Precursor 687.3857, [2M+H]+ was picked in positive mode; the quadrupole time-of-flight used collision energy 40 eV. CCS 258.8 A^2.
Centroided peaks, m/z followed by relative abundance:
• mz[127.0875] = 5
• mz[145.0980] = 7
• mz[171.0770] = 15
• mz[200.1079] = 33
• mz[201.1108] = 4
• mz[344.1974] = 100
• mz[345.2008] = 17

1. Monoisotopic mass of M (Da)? 343.1896
2. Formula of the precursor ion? C38H51N6O6+
3. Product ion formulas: 344.1974 C19H26N3O3+; 200.1079 C13H14NO+; 171.0770 C7H11N2O3+; 145.0980 C6H13N2O2+; 127.0875 C6H11N2O+
4. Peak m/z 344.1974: C19H26N3O3+
5. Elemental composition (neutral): C19H25N3O3
6. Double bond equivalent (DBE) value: 9
7. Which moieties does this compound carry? amide, alcohol, benzene ring, indole, piperidine
8. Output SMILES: c1(C(=O)N2CCC(O)(C(N)=O)CC2)cc2ccc(C(C)(C)C)cc2[nH]1
